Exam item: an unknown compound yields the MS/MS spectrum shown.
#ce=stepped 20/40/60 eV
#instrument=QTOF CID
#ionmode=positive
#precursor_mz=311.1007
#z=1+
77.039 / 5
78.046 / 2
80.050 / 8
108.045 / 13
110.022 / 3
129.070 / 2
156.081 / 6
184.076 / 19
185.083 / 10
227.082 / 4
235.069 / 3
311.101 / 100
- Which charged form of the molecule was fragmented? [M+H]+
- Assign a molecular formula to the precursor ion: C15H14F3N2O2+
- Identify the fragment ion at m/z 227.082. C13H11N2O2+
- What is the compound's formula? C15H13F3N2O2
- Best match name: 3,3,3-trifluoro-N-[(6-phenoxypyridin-3-yl)methyl]propanamide
- Molecular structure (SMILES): O=C(CC(F)(F)F)NCc1ccc(Oc2ccccc2)nc1
